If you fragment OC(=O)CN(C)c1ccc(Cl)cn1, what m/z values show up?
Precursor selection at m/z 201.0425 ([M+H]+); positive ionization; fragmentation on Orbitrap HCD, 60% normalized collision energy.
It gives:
mz | 76.0179 | 78.0335 | 96.0441 | 111.9947 | 114.0103 | 119.0602 | 128.0260 | 129.0212 | 130.0053 | 138.0104 | 153.0214 | 155.0370
RA | 12 | 5 | 12 | 26 | 24 | 28 | 17 | 10 | 100 | 5 | 8 | 61
label | C5H2N+ | C5H4N+ | - | C5H3ClN+ | C5H5ClN+ | C7H7N2+ | - | C5H6ClN2+ | - | C7H5ClN+ | C7H6ClN2+ | C7H8ClN2+
